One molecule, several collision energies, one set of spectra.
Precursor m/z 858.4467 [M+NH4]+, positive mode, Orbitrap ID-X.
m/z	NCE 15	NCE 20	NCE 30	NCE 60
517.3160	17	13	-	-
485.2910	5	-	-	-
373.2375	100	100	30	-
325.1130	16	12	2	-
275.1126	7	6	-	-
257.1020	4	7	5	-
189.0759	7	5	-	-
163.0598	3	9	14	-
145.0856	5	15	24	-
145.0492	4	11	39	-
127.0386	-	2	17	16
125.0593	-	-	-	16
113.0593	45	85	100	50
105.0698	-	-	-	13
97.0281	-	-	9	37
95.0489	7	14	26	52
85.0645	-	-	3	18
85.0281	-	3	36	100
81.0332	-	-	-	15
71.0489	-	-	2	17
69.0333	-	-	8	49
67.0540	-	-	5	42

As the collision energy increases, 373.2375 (C23H33O4+) gives way to 85.0281 (C4H5O2+) as the dominant ion.
Fragments: 517.3160 C30H45O7+, 373.2375 C23H33O4+, 325.1130 C12H21O10+, 163.0598 C6H11O5+, 145.0856 C7H13O3+, 145.0492 C6H9O4+, 127.0386 C6H7O3+, 125.0593 C7H9O2+
Formula: C42H64O17
Class: Organooxygen compounds / Carbohydrates and carbohydrate conjugates
Smiles: COC1CC(OC2CCC3(C)C(CCC45CCC(C6=CC(=O)OC6)C(C)(CCC43)C5=O)C2)OC(C)C1OC1OC(COC2OC(CO)C(O)C(O)C2O)C(O)C(O)C1O
Main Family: Apocynaceae
